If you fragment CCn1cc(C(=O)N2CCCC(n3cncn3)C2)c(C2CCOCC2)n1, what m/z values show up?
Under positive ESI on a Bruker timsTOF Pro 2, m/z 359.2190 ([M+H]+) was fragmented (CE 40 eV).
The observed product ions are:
133.077 / 21, 135.092 / 11, 151.124 / 23, 161.108 / 100, 163.087 / 39, 179.119 / 46
189.103 / 15, 207.114 / 42
